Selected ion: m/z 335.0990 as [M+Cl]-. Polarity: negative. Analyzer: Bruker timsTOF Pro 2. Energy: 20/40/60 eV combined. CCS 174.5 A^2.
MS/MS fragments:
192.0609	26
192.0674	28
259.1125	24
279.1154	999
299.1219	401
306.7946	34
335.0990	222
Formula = C14H18F2N2O3
Groups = alcohol, urea, benzene ring
Smiles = O=C(NC1COc2ccccc2C1)N(CCO)CC(F)F
Name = 3-(2,2-difluoroethyl)-1-(3,4-dihydro-2H-1-benzopyran-3-yl)-3-(2-hydroxyethyl)urea
